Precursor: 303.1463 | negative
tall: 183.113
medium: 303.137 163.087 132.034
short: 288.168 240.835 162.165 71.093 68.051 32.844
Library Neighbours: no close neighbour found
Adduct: [M-H]-
Formula: C15H20N4O3
Smiles: C1CN(C(=O)C2CCCO2)CCN1C(=O)Nc1cccnc1
Instrument: Bruker timsTOF Pro 2
Collision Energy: 20/40/60 eV combined
Ccs: 186.6
